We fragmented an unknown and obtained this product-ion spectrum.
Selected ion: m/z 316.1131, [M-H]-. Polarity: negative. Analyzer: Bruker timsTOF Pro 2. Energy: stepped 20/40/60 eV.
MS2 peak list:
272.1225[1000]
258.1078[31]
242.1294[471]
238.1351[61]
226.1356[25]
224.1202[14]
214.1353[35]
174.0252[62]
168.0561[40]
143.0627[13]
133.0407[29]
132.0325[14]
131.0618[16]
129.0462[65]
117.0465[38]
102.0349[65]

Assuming [M-H]-, what neutral mass results? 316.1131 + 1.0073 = 317.1204 Da.
We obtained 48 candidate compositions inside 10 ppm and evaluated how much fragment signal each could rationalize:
C16H19N3O2S +1.8 ppm, 90%
C15H21ClFNO3 +3.1 ppm, 59%
C8H23N5O4S2 +3.9 ppm, 83%
Selected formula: C16H19N3O2S (error +1.8 ppm, RDBE 9).
What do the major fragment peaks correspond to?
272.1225 C15H18N3S-, loss of carbon dioxide (CO2)
258.1078 C14H16N3S-, loss of C2H2O2
214.1353 C13H16N3-, loss of C3H2O2S
174.0252 C9H6N2S-, loss of C7H12NO2
168.0561 C10H6N3-, loss of C6H12O2S
129.0462 C8H5N2-, loss of C8H13NO2S
Candidate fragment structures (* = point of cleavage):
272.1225 *CSc1nc2ccccc2nc1N1CCC(C)CC1
258.1078 *Sc1nc2ccccc2nc1N1CCC(C)CC1
214.1353 *c1nc2ccccc2nc1N1CCC(*)CC1
174.0252 *CSc1nc2ccccc2nc1*
The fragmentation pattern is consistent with CC1CCN(c2nc3ccccc3nc2SCC(=O)O)CC1, formula C16H19N3O2S.
